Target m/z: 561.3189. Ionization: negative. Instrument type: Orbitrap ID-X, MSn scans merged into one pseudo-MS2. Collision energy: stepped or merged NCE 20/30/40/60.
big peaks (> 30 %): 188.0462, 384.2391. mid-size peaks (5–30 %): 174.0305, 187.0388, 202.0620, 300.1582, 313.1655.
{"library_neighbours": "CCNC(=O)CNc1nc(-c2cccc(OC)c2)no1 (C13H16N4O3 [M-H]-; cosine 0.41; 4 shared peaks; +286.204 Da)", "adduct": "[M-H]-", "formula": "C31H42N6O4", "name": "Tandutinib", "smiles": "N(C(=O)N1CCN(c2ncnc3cc(OCCCN4CCCCC4)c(OC)cc23)CC1)c1ccc(OC(C)C)cc1"}
